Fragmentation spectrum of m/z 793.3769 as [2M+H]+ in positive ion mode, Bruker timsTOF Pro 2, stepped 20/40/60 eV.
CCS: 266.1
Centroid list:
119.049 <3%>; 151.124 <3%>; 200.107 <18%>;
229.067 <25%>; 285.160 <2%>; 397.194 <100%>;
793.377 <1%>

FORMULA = C23H25FN2O3
FRAGMENTS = 200.107 C13H14NO+
SMILES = O=C(c1cccc(COc2cccc(F)c2)c1)N1CCC(N2CCCC2=O)CC1
NAME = 1-(1-{3-[(3-fluorophenoxy)methyl]benzoyl}piperidin-4-yl)pyrrolidin-2-one
